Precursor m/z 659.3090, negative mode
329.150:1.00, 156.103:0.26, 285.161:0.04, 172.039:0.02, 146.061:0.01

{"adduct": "[2M-H]-", "formula": "C18H22N2O4", "fragments": "329.150 C18H21N2O4-, 285.161 C17H21N2O2-, 156.103 C8H14NO2-", "smiles": "O=C(O)CCC1CCCCN1C(=O)CN1Cc2ccccc2C1=O", "instrument": "Bruker timsTOF Pro 2", "collision_energy": "stepped 20/40/60 eV", "ccs": "252.9"}
